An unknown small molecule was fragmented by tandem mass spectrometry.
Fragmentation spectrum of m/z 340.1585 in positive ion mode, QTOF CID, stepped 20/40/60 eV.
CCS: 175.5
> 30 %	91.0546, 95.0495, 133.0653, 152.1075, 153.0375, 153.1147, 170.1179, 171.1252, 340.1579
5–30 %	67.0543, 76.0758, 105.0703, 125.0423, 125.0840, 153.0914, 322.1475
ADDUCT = [M+H]+
FORMULA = C17H25NO4S
SMILES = Cc1ccc(C)c(S(=O)(=O)C2(C(=O)NCCCO)CCCC2)c1
